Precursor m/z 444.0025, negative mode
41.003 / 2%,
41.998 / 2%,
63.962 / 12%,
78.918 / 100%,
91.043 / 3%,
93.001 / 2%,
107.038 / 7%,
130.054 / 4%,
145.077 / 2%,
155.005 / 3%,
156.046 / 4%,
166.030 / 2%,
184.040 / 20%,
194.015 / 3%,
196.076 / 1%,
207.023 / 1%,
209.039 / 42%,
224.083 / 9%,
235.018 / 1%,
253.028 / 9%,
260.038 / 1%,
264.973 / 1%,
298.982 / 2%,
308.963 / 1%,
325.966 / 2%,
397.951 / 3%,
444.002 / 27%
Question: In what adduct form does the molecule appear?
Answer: [M-H]-
Question: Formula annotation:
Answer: C19H16BrN3O3S
Question: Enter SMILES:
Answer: CCS(=O)(=O)c1ccc(-c2ccc(NC(=O)c3ccccc3Br)cc2)nn1
Question: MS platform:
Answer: Orbitrap ID-X, MSn scans merged into one pseudo-MS2
Question: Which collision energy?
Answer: NCE 20/40/45/60 merged
